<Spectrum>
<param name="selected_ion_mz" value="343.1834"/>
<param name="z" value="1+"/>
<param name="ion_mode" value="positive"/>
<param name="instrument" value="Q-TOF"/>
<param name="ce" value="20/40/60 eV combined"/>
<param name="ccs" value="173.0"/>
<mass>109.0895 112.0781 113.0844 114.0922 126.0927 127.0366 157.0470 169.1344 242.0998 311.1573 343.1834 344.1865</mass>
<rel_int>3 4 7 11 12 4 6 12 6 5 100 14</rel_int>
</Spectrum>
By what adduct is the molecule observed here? [M+H]+
Elemental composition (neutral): C17H24F2N2O3
What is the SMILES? COCCN1CCCN(C(=O)C(C)Oc2ccc(F)c(F)c2)CC1
